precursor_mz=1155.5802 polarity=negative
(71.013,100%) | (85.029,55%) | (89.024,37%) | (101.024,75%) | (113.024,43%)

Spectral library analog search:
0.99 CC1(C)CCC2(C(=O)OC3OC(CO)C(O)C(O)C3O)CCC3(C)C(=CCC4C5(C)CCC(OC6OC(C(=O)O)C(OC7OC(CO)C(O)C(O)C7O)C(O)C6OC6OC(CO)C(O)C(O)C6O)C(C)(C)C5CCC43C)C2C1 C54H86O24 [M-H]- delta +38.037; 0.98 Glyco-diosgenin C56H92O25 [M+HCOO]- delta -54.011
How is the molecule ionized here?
[M+HCOO]-
Exact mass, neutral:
1110.5822
Determine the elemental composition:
C53H90O24
Formula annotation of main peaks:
113.024 C5H5O3-, 101.024 C4H5O3-, 89.024 C3H5O3-, 85.029 C4H5O2-, 71.013 C3H3O2-
Class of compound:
Steroidal glycosides
Enter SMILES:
CC(CCC(OC1OCC(O)C(O)C1O)C(C)(C)OC1OC(CO)C(O)C(O)C1O)C1CCC2(C)C3C(O)CC4C(C)(C)C(OC5OC(CO)C(OC6OC(CO)C(O)C(O)C6O)C(O)C5O)CC(O)C45CC35CCC12C
MS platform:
Orbitrap ID-X
CE:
NCE 15/20/60 merged
